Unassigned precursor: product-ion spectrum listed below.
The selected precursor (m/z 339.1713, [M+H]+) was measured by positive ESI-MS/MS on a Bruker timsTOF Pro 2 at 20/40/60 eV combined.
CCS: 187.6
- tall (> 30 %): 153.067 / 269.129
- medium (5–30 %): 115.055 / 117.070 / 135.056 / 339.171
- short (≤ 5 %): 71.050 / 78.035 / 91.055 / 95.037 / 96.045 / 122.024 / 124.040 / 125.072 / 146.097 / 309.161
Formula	C20H22N2O3
Smiles	CN(C(=O)c1ccnc(OC2CCOC2)c1)C1Cc2ccccc2C1
